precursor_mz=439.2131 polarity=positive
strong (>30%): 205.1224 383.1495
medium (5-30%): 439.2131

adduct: [M+H]+
formula: C26H30O6
precursor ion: C26H31O6+
np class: Shikimates and Phenylpropanoids / Isoflavonoids / Isoflavanones
smiles: C=CC(C)(C)c1cc(C2COc3cc(O)c(CC=C(C)C)c(O)c3C2=O)c(OC)cc1O
name: Tomentosanol A
instrument: Orbitrap ID-X
collision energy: 15% (normalized)
